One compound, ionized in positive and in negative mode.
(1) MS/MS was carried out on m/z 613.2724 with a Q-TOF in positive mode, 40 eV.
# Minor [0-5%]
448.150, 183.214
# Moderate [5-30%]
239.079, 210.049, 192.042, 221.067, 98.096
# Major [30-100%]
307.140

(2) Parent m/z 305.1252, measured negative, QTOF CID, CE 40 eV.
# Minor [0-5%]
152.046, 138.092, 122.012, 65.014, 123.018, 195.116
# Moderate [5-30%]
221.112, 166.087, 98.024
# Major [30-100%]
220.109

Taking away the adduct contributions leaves 306.1326 from 613.2724 as [2M+H]+; 306.1325 from 305.1252 as [M-H]-.
- Neutral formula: C14H18N4O4
- Fragment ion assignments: from the [M-H]- precursor, 166.087 C9H12NO2-; 152.046 C6H6N3O2-; 138.092 C8H12NO-; 98.024 C4H4NO2-
- Propose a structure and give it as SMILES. C1(=O)CC(C(=O)Nc2cc(C(=O)O)n[nH]2)CN1C1CCCC1
